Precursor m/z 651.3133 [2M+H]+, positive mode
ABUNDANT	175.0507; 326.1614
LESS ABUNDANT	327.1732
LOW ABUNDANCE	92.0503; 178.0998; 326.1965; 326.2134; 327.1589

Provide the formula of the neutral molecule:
C17H19N5O2
Which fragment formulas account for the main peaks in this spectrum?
326.1614 C17H20N5O2+; 175.0507 C9H7N2O2+
Any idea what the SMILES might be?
Cn1ccnc1C1CCN(C(=O)c2ccc3c(c2)[nH]c(=O)n3C)C1
Which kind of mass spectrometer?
Bruker timsTOF Pro 2
CE:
stepped 20/40/60 eV
CCS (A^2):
287.6
